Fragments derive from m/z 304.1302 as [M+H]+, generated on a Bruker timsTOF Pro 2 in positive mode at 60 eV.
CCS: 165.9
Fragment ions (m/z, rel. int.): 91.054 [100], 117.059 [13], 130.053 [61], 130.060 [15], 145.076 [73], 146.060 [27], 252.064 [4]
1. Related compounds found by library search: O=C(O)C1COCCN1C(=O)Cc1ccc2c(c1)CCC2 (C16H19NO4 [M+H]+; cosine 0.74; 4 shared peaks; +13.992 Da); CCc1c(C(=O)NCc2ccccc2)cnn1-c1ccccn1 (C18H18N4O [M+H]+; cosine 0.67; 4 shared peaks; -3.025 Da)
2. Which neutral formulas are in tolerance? C8H14F5N7 (-0.5 ppm), C15H17N3O4 (+3.4 ppm), C9H19F2N3O6 (-4.2 ppm), C9H18N7O3P (+6.8 ppm); 37 CHNOPSFCl formulas within 10 ppm
3. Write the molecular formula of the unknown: C15H17N3O4
4. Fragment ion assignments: 145.076 C9H9N2+, 130.053 C8H6N2+
5. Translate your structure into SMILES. n1c(CC(=O)NC2CCOC2C(=O)O)c2ccccc2n1C
6. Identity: rac-(2R,3S)-3-[2-(1-methyl-1H-indazol-3-yl)acetamido]oxolane-2-carboxylic acid
